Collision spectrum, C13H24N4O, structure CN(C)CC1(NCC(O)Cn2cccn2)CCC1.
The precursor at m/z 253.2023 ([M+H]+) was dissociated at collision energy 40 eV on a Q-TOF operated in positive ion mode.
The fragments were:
No.	Ion m/z	rel. int.	annotation
1	148.0875	7	C8H10N3+
2	140.1074	7	C8H14NO+
3	135.0920	5	C8H11N2+
4	125.0713	100	C6H9N2O+
5	124.0870	4	C6H10N3+
6	112.1123	25	C7H14N+
7	112.0761	5	C6H10NO+
8	107.0604	11	C6H7N2+
9	97.0889	4	C6H11N+
10	96.0813	5	C6H10N+
11	95.0605	6	C5H7N2+
12	84.0811	71	C5H10N+
13	82.0651	6	C5H8N+
14	81.0451	11	C4H5N2+
15	71.0734	4	C4H9N+
16	69.0450	9	C3H5N2+
